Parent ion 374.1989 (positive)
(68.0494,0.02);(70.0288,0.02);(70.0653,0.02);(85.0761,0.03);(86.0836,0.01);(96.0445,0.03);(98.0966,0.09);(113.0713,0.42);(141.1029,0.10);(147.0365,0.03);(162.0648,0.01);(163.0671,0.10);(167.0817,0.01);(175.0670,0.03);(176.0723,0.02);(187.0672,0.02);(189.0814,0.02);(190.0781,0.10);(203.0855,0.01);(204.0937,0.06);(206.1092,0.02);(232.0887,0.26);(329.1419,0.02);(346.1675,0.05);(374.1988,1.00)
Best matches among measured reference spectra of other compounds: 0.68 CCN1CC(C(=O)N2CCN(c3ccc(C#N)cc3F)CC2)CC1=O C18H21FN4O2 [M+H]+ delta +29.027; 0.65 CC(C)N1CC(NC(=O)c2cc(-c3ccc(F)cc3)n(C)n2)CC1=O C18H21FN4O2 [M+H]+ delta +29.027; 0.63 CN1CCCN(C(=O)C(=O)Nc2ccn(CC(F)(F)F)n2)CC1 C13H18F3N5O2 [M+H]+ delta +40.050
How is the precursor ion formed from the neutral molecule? [M+H]+
Mass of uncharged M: 373.1914
Possible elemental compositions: C13H32ClN5O3S (+0.5 ppm), C19H24FN5O2 (+0.6 ppm), C12H32N5O4PS (+1.0 ppm), C14H22F3N9 (-9.1 ppm); 53 CHNOPSFCl formulas within 10 ppm
Chemical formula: C19H24FN5O2
What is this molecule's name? 2-(4-{2-[3-(dimethylamino)pyrrolidin-1-yl]-2-oxoacetyl}piperazin-1-yl)-5-fluorobenzonitrile
What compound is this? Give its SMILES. CN(C)C1CCN(C(=O)C(=O)N2CCN(c3ccc(F)cc3C#N)CC2)C1
Instrument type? Bruker timsTOF Pro 2
CE: 20/40/60 eV combined
Collision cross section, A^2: 185.1
